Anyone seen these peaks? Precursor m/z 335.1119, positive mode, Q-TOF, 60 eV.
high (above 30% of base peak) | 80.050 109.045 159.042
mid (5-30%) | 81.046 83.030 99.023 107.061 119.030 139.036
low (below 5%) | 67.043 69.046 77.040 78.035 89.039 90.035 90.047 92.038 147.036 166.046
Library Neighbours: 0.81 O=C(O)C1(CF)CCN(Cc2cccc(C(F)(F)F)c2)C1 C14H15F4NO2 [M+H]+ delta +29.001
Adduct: [M+H]+
Formula: C16H13F3N4O
Fragments: 159.042 C8H6F3+; 139.036 C8H5F2+
Groups: benzene ring, pyrazole, trifluoromethyl
Name: 5-[1-(1H-pyrazol-1-yl)cyclopropyl]-3-{[4-(trifluoromethyl)phenyl]methyl}-1,2,4-oxadiazole
Smiles: FC(F)(F)c1ccc(Cc2noc(C3(n4cccn4)CC3)n2)cc1
